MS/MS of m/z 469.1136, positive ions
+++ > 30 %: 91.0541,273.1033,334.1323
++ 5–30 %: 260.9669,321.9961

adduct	[M+H]+
neutral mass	468.1060
formula	C21H26BrFN2O4
fragments	334.1323 C17H19FN2O4+, 321.9961 C10H12BrFN2O4+, 260.9669 C8H7BrFN2O2+, 91.0541 C7H7+
smiles	CC(C)(C)OC(=O)Nc1cc(Br)c(NCC(O)COCc2ccccc2)cc1F
instrument	Orbitrap ID-X
collision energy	NCE 30
